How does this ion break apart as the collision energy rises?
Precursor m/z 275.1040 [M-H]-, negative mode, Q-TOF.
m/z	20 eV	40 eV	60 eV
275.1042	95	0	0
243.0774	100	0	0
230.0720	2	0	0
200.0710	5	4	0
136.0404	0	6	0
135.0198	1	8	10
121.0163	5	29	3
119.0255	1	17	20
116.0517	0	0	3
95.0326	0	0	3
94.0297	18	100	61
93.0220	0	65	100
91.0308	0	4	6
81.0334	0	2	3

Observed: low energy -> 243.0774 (C13H11N2O3-) base peak; high energy -> 93.0220 (C5H3NO-) base peak.
Formula	C14H16N2O4
Smiles	COCC(NC(=O)c1ccc(O)nc1)c1ccc(C)o1
Name	6-hydroxy-N-[2-methoxy-1-(5-methylfuran-2-yl)ethyl]pyridine-3-carboxamide
